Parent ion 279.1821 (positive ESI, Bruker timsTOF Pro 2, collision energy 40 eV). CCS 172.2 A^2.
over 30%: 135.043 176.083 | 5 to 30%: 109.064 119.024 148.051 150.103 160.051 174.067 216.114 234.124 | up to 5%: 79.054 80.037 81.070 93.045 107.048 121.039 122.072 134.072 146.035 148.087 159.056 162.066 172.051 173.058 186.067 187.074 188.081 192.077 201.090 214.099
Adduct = [M+H]+
Neutral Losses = C2H7N (dimethylamine or ethylamine) to 234.124
Formula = C14H22N4O2
Smiles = CCNC(=O)Nc1ccc(N2CC(C)OC(C)C2)nc1
Name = 1-[6-(2,6-dimethylmorpholin-4-yl)pyridin-3-yl]-3-ethylurea
